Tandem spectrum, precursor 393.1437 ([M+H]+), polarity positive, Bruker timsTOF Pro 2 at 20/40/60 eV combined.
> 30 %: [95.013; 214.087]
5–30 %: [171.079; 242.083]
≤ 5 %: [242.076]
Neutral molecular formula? C22H20N2O5. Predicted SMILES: N(C(=O)c1ccco1)C(Cc1ccccc1)C(=O)Nc1ccc2c(c1)OCCO2.
